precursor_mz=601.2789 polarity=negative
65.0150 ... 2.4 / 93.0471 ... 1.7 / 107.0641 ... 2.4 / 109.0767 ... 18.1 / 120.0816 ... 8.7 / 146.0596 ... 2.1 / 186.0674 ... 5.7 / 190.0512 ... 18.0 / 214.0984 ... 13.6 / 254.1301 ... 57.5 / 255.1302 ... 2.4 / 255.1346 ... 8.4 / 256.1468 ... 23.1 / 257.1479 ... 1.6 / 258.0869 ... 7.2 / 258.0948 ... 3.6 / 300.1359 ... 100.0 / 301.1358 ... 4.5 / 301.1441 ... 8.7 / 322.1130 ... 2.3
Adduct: [2M-H]-
Formula: C16H19N3O3
Fragments: 300.1359 C16H18N3O3-; 258.0869 C13H12N3O3-; 256.1468 C15H18N3O-; 254.1301 C15H16N3O-; 214.0984 C12H12N3O-; 190.0512 C10H8NO3-; 120.0816 C8H10N-; 109.0767 C6H9N2-
Smiles: CC(C)n1ccc(C(=O)Nc2cccc(CCC(=O)O)c2)n1
Instrument: Bruker timsTOF Pro 2
Collision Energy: 60 eV
Ccs: 234.4
